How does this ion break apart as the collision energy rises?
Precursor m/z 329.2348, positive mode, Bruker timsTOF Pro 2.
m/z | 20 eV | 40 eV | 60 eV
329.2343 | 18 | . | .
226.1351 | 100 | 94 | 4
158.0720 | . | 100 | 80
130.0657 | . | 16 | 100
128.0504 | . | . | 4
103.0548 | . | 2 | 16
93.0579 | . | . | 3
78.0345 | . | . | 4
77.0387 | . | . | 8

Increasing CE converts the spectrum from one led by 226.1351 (C14H16N3+) to one led by 130.0657 (C9H8N+).
Q: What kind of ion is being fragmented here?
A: [M+H]+
Q: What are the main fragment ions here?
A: 226.1351 C14H16N3+; 158.0720 C9H8N3+; 130.0657 C9H8N+
Q: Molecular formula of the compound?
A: C19H28N4O
Q: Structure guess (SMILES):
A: C(O)(CNCc1cn(C2CCCC2)nc1-c1ccccn1)C(C)C
